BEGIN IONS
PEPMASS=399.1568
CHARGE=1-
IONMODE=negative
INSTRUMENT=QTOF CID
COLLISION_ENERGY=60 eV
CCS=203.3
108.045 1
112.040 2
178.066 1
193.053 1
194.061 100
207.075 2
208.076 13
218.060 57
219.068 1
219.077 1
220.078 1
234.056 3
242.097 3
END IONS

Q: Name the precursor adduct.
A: [M+HCOO]-
Q: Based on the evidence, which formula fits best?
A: C20H22N2O4
Q: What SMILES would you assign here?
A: COc1ccccc1-c1ccccc1C(=O)N1CC(O)C(CC(N)=O)C1
Q: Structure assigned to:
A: rac-2-[(3R,4S)-4-hydroxy-1-{2'-methoxy-[1,1'-biphenyl]-2-carbonyl}pyrrolidin-3-yl]acetamide
